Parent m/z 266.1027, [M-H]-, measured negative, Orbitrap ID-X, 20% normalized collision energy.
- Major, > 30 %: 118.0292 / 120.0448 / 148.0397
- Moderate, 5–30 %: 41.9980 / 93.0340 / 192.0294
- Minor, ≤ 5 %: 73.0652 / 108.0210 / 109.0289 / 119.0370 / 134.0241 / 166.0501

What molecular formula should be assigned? C13H17NO5. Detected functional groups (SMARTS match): carboxylic acid; phenol; carbamate; benzene ring. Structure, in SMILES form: CC(C)(C)OC(=O)NC(C(=O)O)c1ccc(O)cc1.
